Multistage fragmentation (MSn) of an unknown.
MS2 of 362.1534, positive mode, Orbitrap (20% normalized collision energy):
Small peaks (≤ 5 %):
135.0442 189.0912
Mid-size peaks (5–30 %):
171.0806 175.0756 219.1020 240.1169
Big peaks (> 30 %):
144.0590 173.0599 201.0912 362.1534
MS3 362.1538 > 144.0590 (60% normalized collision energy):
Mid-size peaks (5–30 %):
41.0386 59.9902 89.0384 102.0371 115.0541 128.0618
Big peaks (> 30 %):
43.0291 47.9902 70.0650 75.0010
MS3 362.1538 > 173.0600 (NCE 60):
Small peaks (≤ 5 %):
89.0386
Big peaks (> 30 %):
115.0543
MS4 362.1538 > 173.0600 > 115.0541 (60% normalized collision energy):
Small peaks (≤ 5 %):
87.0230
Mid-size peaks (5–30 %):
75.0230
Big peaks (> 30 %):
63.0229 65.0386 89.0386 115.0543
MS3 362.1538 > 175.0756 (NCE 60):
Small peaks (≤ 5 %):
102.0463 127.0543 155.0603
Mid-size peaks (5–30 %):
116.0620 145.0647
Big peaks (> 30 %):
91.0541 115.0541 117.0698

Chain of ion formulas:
C18H24N3O3S+ -(C13H14O3)-> C5H10N3S+
C18H24N3O3S+ -(C7H15N3OS)-> C11H9O2+ -(C2H2O2)-> C9H7+
C18H24N3O3S+ -(C7H13N3OS)-> C11H11O2+
1. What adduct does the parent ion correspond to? [M+H]+
2. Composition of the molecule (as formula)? C18H23N3O3S
3. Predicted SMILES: CCCc1nsc(NCC2(c3ccc4c(c3)OCO4)CCOCC2)n1
